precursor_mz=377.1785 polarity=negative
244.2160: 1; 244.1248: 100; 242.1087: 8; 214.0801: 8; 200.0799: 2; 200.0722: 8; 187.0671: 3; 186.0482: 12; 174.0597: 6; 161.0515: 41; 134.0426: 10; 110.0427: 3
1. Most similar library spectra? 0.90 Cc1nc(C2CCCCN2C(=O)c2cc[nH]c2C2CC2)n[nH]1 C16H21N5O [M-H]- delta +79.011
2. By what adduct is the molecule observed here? [M-H]-
3. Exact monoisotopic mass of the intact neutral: 378.1856
4. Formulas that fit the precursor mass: C16H31ClN4O2S (+0.4 ppm), C22H23FN4O (+0.5 ppm), C22H31FS2 (+1.7 ppm), C12H29F3N6S2 (+2.8 ppm), C16H27F5O4 (+7.5 ppm); 73 CHNOPSFCl formulas within 10 ppm
5. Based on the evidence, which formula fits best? C22H23FN4O
6. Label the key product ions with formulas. 244.1248 C14H15FN3-, 242.1087 C14H13FN3-, 214.0801 C12H9FN3-, 187.0671 C11H8FN2-, 186.0482 C10H5FN3-, 174.0597 C10H7FN2-, 161.0515 C9H6FN2-
7. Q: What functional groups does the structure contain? amide; benzene ring; pyridine; piperidine; imidazole; aryl fluoride
8. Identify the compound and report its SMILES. Cc1ccc(CC(=O)N2CCCCC2c2ncc(-c3cccc(F)c3)[nH]2)cn1
9. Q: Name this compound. 1-{2-[5-(3-fluorophenyl)-1H-imidazol-2-yl]piperidin-1-yl}-2-(6-methylpyridin-3-yl)ethan-1-one
10. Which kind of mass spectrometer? Bruker timsTOF Pro 2
11. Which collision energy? 60 eV
12. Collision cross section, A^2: 201.5
